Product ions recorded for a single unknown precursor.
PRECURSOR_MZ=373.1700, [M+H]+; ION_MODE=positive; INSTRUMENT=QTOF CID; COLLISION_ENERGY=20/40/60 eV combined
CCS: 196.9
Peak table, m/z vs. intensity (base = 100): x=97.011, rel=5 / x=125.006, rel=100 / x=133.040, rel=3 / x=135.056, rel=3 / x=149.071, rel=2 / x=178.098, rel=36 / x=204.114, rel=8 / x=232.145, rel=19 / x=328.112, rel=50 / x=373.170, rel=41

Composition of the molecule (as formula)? C19H24N4O2S
Please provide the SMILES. CCNC(=O)c1ccc(N2CCC(NC(=O)c3ccc(C)s3)CC2)nc1
